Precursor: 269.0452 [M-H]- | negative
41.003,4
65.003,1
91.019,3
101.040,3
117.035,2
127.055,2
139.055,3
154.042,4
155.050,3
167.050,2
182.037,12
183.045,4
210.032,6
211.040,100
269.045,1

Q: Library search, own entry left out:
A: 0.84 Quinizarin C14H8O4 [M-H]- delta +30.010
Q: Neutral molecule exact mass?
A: 270.0528
Q: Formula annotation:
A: C15H10O5
Q: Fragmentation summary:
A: 211.040 C13H7O3-, 210.032 C13H6O3-, 182.037 C12H6O2-
Q: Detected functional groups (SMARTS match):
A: carboxylic acid; benzene ring
Q: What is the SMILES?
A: O=C(O)COc1ccc2c(=O)c3ccccc3oc2c1
Q: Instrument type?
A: Orbitrap ID-X, MSn scans merged into one pseudo-MS2
Q: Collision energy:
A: stepped or merged NCE 15/20/40/60
